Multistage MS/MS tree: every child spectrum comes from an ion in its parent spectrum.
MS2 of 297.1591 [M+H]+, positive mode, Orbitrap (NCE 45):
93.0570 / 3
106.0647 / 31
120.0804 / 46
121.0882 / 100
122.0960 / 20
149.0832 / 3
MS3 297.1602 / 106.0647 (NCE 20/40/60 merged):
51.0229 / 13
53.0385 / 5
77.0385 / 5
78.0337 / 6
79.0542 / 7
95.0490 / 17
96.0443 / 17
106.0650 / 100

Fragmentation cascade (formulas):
C18H21N2O2+, minus C11H13NO2 gives C7H8N+
Q: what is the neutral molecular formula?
C18H20N2O2
Any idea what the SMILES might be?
COc1ccc2c(c1)CCN2C(=O)C(C)(C)c1cccnc1
Which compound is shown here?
1-(5-methoxy-2,3-dihydro-1H-indol-1-yl)-2-methyl-2-(pyridin-3-yl)propan-1-one
